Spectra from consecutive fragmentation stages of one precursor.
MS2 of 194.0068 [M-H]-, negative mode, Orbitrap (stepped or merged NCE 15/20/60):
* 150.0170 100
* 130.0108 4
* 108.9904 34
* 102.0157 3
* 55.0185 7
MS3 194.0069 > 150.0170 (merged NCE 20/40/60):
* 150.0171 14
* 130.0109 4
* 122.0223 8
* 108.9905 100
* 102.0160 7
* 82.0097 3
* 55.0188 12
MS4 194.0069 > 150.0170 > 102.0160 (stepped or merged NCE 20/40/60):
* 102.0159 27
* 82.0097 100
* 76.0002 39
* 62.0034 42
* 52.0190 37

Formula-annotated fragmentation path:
C6H3F3NO3- -(CO2)-> C5H3F3NO- -(CHFO)-> C4H2F2N-
What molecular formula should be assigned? C6H4F3NO3
Assigned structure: Cc1nc(C(F)(F)F)c(C(=O)O)o1
